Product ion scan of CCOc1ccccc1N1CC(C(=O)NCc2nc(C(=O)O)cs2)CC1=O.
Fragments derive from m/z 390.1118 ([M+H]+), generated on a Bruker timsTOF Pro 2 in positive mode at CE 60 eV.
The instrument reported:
77.040  29 <C6H5+>
79.056  6 <C6H7+>
94.066  18 <C6H8N+>
95.050  37 <C6H7O+>
106.066  15 <C7H8N+>
111.986  7 <C4H2NOS+>
117.058  9 <C8H7N+>
120.045  100 <C7H6NO+>
121.066  5 <C8H9O+>
122.061  77 <C7H8NO+>
130.066  4 <C9H8N+>
131.049  5 <C9H7O+>
134.061  6 <C8H8NO+>
135.069  39 <C8H9NO+>
141.013  5 <C5H5N2OS+>
141.996  8 <C5H4NO2S+>
148.076  12 <C9H10NO+>
150.092  40 <C9H12NO+>
158.060  5 <C10H8NO+>
176.072  5 <C10H10NO2+>
Collision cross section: 185.0
